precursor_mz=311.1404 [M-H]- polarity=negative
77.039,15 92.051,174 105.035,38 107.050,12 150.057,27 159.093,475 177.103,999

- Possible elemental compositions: C18H20N2O3 (+0.9 ppm), C11H26ClN4O2P (-1.6 ppm), C9H25N6O2PS (-6.6 ppm), C13H26F2N2S2 (-9.2 ppm); 37 CHNOPSFCl formulas within 10 ppm
- Which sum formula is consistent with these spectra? C18H20N2O3
- Number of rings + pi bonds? 10
- Structural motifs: amide, benzene ring
- Structure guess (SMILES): O=C(N)CCCNC(=O)C(Oc1ccccc1)c1ccccc1
- Instrument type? Bruker timsTOF Pro 2
- Which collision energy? 20 eV
- Collision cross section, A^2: 177.0
